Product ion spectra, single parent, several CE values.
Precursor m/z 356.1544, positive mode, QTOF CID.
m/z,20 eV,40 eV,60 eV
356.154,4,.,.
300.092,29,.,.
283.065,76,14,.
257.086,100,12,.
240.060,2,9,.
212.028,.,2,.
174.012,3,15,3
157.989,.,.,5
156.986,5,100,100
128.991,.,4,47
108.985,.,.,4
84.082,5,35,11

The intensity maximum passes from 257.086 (C12H15ClFN2O+) at low energy to 156.986 (C7H3ClFO+) at high energy.
Which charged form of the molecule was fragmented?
[M+H]+
Which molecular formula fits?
C17H23ClFN3O2
Structure, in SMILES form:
CC(C)(C)NC(=O)N1CCC(NC(=O)c2ccc(F)c(Cl)c2)CC1
Compound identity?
N-tert-butyl-4-(3-chloro-4-fluorobenzamido)piperidine-1-carboxamide
